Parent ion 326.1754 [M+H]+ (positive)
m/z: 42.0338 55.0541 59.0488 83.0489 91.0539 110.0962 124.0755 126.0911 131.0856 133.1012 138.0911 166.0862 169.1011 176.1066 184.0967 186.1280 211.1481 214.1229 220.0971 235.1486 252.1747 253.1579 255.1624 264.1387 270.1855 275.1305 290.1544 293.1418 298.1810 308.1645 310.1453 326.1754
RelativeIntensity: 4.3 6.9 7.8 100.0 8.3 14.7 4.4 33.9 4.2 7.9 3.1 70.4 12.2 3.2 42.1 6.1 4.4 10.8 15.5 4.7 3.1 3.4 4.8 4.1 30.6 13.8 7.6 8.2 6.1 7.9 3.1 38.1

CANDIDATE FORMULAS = C20H23NO3 (+1.0 ppm), C14H29Cl2N3O (-2.0 ppm), C14H24N5O2P (+4.2 ppm); 14 CHNOPSFCl formulas within 5 ppm
FORMULA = C20H23NO3
INSTRUMENT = Orbitrap ID-X
COLLISION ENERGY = 60% (normalized)
